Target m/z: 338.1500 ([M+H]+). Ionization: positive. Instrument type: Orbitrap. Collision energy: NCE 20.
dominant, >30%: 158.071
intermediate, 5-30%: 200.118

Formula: C19H19N3O3
Precursor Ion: C19H20N3O3+
Class: Organic oxygen compounds > Organooxygen compounds > Carbonyl compounds
Smiles: CC(C)n1nccc1-c1ncccc1COc1cccc(O)c1C=O
Name: Voxelotor
